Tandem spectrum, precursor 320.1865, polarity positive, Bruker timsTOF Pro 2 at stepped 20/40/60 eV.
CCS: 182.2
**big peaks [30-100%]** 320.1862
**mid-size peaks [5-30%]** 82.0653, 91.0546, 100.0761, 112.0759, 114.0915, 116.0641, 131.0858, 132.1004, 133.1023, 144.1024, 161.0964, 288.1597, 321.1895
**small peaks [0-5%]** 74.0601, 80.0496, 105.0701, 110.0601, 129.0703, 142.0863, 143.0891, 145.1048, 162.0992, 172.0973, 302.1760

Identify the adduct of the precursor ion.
[M+H]+
Give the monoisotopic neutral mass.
319.1784
Determine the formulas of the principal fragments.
161.0964 C11H13O+, 144.1024 C7H14NO2+, 91.0546 C7H7+
Neutral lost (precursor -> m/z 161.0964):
C7H13NO3
Are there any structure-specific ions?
91.0546 = benzyl/tropylium
Molecular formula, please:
C18H25NO4
Determine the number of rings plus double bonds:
7
Substructures:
amide; alcohol; methoxy; benzene ring; pyrrolidine
Best-matching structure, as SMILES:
COC1CC(CO)N(C(=O)COc2ccc3c(c2)CCCC3)C1
